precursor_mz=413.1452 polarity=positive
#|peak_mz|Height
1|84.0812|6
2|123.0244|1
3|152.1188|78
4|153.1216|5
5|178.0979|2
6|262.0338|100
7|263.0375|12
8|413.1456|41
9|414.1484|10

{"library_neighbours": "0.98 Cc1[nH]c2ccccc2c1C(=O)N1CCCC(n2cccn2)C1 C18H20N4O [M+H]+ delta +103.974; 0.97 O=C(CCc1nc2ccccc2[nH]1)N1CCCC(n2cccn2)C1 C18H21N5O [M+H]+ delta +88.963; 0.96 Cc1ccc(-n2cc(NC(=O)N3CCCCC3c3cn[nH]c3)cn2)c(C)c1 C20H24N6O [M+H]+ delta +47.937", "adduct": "[M+H]+", "formula": "C21H21FN4O2S", "diagnostic_ions": "84.0812 = tetrahydropyridinium (piperidine type)", "smiles": "Cc1cc(NC(=O)c2cccc(F)c2)sc1C(=O)N1CCCCC1c1ncc[nH]1", "instrument": "Bruker timsTOF Pro 2", "collision_energy": "20 eV", "ccs": "203.7"}
